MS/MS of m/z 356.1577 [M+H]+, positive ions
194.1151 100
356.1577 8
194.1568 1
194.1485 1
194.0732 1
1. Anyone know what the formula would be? C17H20F3N3O2
2. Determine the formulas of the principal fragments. 194.1151 C9H15F3N+
3. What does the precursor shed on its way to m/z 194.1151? C8H6N2O2
4. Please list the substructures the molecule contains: phenol; tertiary amine; benzene ring; trifluoromethyl
5. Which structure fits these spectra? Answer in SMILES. c1cccc(-c2nnc(CN(C)C3CCC(C(F)(F)F)CC3)o2)c1O
6. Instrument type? Orbitrap ID-X
7. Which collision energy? NCE 15
